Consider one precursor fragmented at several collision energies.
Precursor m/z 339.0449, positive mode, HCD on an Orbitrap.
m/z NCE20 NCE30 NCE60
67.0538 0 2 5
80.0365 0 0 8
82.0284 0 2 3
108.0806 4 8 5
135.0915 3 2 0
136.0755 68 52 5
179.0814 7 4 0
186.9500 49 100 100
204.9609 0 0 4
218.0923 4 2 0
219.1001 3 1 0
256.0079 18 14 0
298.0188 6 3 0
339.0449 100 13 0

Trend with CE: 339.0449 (C13H16BrN4O2+) dominant early, 186.9500 (C5H4BrN2O+) dominant late.
Question: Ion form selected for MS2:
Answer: [M+H]+
Question: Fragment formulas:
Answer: 256.0079 C9H11BrN3O+; 186.9500 C5H4BrN2O+; 136.0755 C8H10NO+
Question: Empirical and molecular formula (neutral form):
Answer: C13H15BrN4O2
Question: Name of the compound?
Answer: 5-[1-(4-BROMO-1-METHYL-1H-PYRAZOLE-5-CARBONYL)PYRROLIDIN-2-YL]-3-METHYL-1,2-OXAZOLE
Question: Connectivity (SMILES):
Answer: Cc1cc(C2CCCN2C(=O)c2c(Br)cnn2C)on1
